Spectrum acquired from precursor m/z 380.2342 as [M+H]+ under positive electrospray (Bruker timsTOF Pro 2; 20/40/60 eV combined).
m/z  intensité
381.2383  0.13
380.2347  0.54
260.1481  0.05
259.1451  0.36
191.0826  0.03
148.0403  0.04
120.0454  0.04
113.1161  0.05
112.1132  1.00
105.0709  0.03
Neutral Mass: 379.2260
Candidate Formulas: C15H31ClFN7O (+1.7 ppm), C23H29N3O2 (+2.5 ppm), C19H25N9 (+9.6 ppm); 35 CHNOPSFCl formulas within 10 ppm
Formula: C23H29N3O2
Fragments: 259.1451 C15H19N2O2+; 120.0454 C7H6NO+; 112.1132 C7H14N+
Rdbe: 11
Smiles: N(C(=O)CN(C)C1CCCC1)c1ccccc1C(=O)NCc1ccc(C)cc1
